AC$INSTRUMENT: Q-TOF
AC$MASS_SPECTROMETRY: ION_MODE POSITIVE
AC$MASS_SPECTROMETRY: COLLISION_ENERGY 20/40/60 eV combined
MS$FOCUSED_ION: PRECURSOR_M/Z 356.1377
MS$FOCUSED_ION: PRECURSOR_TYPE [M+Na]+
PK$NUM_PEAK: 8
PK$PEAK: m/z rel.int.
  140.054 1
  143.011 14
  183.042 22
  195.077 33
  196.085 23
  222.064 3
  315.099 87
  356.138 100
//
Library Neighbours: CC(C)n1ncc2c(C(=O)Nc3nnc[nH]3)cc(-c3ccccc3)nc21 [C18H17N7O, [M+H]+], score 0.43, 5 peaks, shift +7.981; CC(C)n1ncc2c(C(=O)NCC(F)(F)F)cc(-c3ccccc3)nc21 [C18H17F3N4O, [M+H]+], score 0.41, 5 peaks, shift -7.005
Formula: C20H19N3O2
Groups: amide; benzene ring; pyrazole
Smiles: C=CCOc1ccccc1C(=O)Nc1nn(-c2ccccc2)cc1C
